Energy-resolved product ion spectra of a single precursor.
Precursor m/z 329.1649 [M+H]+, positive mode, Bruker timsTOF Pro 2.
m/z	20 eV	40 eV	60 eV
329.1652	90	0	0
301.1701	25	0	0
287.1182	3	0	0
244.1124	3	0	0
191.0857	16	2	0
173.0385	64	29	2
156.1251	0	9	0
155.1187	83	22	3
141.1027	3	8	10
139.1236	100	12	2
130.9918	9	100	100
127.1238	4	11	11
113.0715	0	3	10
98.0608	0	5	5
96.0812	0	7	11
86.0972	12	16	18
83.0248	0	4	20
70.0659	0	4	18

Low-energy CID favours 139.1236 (C8H15N2+), whereas high-energy CID favours 130.9918 (C3H3N2O2S+).
FRAGMENTS	301.1701 C13H25N4O2S+, 191.0857 C7H15N2O2S+, 155.1187 C8H15N2O+, 139.1236 C8H15N2+, 130.9918 C3H3N2O2S+, 127.1238 C7H15N2+, 96.0812 C6H10N+, 86.0972 C5H12N+
FORMULA	C14H24N4O3S
SMILES	CC1C(C)N(S(=O)(=O)c2cnn(C(C)C)c2)C(C)C(=O)N1C
